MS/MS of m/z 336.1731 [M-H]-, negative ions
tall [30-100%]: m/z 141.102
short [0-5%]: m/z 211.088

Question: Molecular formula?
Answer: C17H24FN3O3
Question: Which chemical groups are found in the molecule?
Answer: amide, urea, benzene ring, piperidine, aryl fluoride
Question: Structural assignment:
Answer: CCOc1ccc(CNC(=O)N2CCCC(C(=O)NC)C2)cc1F
Question: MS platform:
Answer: Orbitrap ID-X
Question: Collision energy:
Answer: NCE 20%
